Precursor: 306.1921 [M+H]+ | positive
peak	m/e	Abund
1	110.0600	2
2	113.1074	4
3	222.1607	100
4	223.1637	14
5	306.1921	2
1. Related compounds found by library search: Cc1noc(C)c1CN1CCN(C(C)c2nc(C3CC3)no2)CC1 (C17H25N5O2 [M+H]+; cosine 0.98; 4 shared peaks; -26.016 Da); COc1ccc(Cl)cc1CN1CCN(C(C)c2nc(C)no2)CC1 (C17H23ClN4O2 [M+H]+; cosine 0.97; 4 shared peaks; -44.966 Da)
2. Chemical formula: C15H23N5O2
3. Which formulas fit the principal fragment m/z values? 222.1607 C12H20N3O+; 113.1074 C6H13N2+
4. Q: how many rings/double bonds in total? 7
5. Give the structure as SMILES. Cc1nnc(C(C)N2CCN(Cc3c(C)noc3C)CC2)o1
6. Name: 1-[(3,5-dimethyl-1,2-oxazol-4-yl)methyl]-4-[1-(5-methyl-1,3,4-oxadiazol-2-yl)ethyl]piperazine
7. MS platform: Bruker timsTOF Pro 2
8. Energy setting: 20 eV
9. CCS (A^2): 171.5
